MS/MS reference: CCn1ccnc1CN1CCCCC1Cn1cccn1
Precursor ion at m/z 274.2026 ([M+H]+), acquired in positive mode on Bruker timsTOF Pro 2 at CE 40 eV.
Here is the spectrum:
Big peaks (30-100%): [110.097 [C7H12N+],109.077 [C6H9N2+]]
Mid-size peaks (5-30%): [178.134 [C10H16N3+],82.065 [C5H8N+],81.045 [C4H5N2+]]
Collision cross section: 161.2
